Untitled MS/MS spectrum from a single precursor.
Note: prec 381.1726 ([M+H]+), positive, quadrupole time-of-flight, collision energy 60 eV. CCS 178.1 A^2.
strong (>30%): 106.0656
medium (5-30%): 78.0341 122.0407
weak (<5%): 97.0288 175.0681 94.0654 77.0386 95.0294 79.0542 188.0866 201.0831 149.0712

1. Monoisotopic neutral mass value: 380.1649
2. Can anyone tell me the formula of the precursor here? C21H22FN4O2+
3. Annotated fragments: 106.0656 C7H8N+; 78.0341 C5H4N+
4. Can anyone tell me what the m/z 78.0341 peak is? C5H4N+
5. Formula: C21H21FN4O2
6. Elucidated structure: C1COC(c2cnn(-c3ccccc3F)c2)C1C(=O)NC(C)c1ccccn1
